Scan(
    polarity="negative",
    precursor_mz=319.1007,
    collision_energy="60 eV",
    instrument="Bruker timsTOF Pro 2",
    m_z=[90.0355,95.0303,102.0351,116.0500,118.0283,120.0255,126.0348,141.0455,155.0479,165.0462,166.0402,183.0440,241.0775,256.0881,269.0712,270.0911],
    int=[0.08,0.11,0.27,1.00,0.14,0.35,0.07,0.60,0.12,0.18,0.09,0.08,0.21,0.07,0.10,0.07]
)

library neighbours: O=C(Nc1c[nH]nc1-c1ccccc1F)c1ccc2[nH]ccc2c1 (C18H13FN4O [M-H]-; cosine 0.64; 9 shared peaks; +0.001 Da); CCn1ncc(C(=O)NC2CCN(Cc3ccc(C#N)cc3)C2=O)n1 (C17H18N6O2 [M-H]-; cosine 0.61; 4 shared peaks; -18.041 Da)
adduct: [M-H]-
candidate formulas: C18H13FN4O (+2.0 ppm), C17H17FO5 (+6.2 ppm), C15H19F3O2S (+6.8 ppm); 60 CHNOPSFCl formulas within 10 ppm
formula: C18H13FN4O
fragments: 141.0455 C9H5N2-, 116.0500 C8H6N-, 102.0351 C7H4N-
smiles: c1ccc(C(=O)Nc2cn[nH]c2-c2ccccc2F)c(C)c1C#N
